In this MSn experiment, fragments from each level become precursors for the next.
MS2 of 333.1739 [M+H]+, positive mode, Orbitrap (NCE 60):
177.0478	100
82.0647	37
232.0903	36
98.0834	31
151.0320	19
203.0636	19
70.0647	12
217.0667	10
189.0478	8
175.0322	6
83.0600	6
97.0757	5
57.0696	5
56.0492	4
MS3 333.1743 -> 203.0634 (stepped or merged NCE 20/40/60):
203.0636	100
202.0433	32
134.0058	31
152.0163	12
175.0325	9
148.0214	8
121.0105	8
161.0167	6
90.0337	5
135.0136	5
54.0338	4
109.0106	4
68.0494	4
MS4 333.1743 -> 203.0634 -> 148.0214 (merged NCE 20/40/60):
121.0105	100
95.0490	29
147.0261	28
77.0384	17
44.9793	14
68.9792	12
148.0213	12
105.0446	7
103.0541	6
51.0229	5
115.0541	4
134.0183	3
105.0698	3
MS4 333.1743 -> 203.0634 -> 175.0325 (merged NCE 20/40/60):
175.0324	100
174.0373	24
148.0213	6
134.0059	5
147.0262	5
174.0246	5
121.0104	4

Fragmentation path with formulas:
C17H25N4OS+ -(C6H14N2O)-> C11H11N2S+ -(C3H5N)-> C8H6NS+
C17H25N4OS+ -(C6H14N2O)-> C11H11N2S+ -(C2H4)-> C9H7N2S+
formula	C17H24N4OS
name	2-[4-(1,2-benzothiazol-3-yl)piperazin-1-yl]-N-tert-butylacetamide
smiles	CC(C)(C)NC(=O)CN1CCN(c2nsc3ccccc23)CC1
